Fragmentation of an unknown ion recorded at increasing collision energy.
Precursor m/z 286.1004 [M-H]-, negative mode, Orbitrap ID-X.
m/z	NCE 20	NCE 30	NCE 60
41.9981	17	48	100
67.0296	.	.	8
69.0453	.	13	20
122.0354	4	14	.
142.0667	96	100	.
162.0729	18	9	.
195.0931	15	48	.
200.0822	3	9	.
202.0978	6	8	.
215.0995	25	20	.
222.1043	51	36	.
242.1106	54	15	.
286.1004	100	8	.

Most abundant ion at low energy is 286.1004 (C12H14F2N3O3-); at high energy it is 41.9981 (CNO-).
Fragments: 242.1106 C11H14F2N3O-; 222.1043 C11H13FN3O-; 195.0931 C10H12FN2O-; 122.0354 C5H4N3O-; 69.0453 C3H5N2-; 41.9981 CNO-
Formula: C12H15F2N3O3
Smiles: O=C(O)Cn1cc(NC(=O)C2CCC(F)(F)CC2)cn1
